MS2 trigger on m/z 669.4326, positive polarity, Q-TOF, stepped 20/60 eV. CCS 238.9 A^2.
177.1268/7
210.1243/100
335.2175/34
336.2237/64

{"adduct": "[2M+H]+", "neutral_mass": "334.2117", "formula": "C16H26N6O2", "precursor_ion": "C32H53N12O4+", "fragments": "210.1243 C10H16N3O2+", "rdbe": "7", "smiles": "CC(C)c1nnc(C2CN(Cc3nnc(C(C)C)n3C)CCO2)o1"}
